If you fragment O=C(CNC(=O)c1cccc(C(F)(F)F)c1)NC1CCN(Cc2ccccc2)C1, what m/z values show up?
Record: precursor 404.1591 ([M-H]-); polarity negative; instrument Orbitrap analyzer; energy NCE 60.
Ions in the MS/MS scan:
mz:41.9980 | y:35; mz:99.0194 | y:3; mz:142.0291 | y:8; mz:144.0248 | y:5; mz:145.0263 | y:100; mz:155.0306 | y:3; mz:156.0324 | y:3; mz:162.0353 | y:57; mz:164.0311 | y:7; mz:180.0260 | y:5; mz:182.0415 | y:15; mz:184.0370 | y:20; mz:189.0161 | y:6; mz:200.0317 | y:4; mz:202.0475 | y:12; mz:228.0270 | y:9; mz:230.1291 | y:8; mz:258.1244 | y:9; mz:271.0699 | y:2
